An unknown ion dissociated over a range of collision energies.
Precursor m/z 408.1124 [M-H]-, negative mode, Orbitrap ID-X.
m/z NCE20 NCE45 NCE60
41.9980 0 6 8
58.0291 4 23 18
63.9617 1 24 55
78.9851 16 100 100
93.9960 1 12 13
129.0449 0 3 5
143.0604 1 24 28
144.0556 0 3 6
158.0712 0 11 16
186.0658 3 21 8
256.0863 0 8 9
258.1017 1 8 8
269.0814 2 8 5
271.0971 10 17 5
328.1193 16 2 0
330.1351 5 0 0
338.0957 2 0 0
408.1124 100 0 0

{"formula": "C20H19N5O3S", "smiles": "CC(=O)N1N=C(c2ccccc2NS(C)(=O)=O)CC1c1cccc2nccnc12"}
